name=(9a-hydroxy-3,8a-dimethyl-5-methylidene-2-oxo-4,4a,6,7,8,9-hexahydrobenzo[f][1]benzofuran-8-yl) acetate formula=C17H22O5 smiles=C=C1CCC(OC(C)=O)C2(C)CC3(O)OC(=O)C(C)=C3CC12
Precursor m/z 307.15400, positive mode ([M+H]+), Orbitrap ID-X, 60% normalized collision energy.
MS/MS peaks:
- {43.01774, 337} <C2H3O+>
- {79.05403, 302} <C6H7+>
- {91.05397, 593} <C7H7+>
- {105.06957, 617} <C8H9+>
- {117.06942, 431} <C9H9+>
- {119.08545, 281} <C9H11+>
- {128.06190, 291}
- {129.06958, 357} <C10H9+>
- {131.08522, 1000} <C10H11+>
- {143.08550, 376} <C11H11+>
- {145.10083, 573} <C11H13+>
- {159.08034, 336} <C11H11O+>
